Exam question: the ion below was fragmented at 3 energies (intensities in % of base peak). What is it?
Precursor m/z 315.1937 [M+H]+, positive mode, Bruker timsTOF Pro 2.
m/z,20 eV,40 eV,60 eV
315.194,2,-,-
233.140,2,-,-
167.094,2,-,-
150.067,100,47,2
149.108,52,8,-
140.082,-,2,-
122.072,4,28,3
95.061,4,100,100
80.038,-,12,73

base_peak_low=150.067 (C7H8N3O+); base_peak_high=95.061 (C5H7N2+)
formula	C16H22N6O
smiles	CN(C)c1cnc(C(=O)N2CCCCC2c2cnn(C)c2)cn1
